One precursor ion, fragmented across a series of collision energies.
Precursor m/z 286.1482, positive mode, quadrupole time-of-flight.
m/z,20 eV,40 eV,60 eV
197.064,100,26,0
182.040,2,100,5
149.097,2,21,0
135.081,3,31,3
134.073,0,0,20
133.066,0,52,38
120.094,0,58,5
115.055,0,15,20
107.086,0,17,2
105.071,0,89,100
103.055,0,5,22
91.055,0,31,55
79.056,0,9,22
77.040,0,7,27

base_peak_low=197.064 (C10H13O2S+); base_peak_high=105.071 (C8H9+)
Adduct	[M+H]+
Fragments	197.064 C10H13O2S+; 182.040 C9H10O2S+; 149.097 C10H13O+; 135.081 C9H11O+; 134.073 C9H10O+; 133.066 C9H9O+; 120.094 C9H12+; 115.055 C9H7+
Formula	C14H23NO3S
Name	2-ethoxy-N-ethyl-4-methyl-5-(propan-2-yl)benzene-1-sulfonamide
Smiles	c1c(C)c(C(C)C)cc(S(=O)(=O)NCC)c1OCC
